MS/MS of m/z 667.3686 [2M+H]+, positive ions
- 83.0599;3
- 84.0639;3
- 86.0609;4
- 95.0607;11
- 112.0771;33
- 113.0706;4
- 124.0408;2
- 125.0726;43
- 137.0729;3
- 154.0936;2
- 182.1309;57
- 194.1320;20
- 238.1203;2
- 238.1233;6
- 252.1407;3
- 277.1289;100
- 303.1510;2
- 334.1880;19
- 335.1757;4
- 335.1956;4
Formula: C16H23N5O3
Fragments: 277.1289 C13H17N4O3+, 125.0726 C6H9N2O+, 112.0771 C6H10NO+
Groups: amide, tertiary amine, morpholine, imidazole
Smiles: CCc1ocnc1C(=O)NCC1OCCN(C)C1c1cncn1C
Instrument: Bruker timsTOF Pro 2
Collision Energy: 60 eV
Ccs: 253.6
